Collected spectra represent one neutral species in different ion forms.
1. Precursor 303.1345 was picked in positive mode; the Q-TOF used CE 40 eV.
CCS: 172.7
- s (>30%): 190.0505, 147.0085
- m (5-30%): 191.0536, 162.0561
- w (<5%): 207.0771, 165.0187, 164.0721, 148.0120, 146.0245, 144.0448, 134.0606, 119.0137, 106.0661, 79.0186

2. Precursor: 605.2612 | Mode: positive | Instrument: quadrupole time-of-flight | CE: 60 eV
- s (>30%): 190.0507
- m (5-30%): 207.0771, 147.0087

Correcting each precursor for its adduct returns 302.1272 from 303.1345 as [M+H]+; 302.1270 from 605.2612 as [2M+H]+.
Assigned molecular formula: C16H18N2O4. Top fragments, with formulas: from the [M+H]+ precursor, 190.0505 C10H8NO3+, 162.0561 C9H8NO2+, 147.0085 C8H3O3+, 119.0137 C7H3O2+. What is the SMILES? O=C1NCCOc2ccc(C(=O)N3CCC4(O)CC4C3)cc21.
